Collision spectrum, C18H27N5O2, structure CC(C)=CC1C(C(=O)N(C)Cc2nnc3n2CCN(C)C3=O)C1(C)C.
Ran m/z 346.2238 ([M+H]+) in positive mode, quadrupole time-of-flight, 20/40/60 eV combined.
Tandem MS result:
81.0705 9 C6H9+
95.0859 3 C7H11+
123.1173 15 C9H15+
151.1126 4 C10H15O+
153.0779 32 C6H9N4O+
165.0778 3 C7H9N4O+
196.1201 34 C8H14N5O+
346.2255 100 C18H28N5O2+
Collision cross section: 190.9
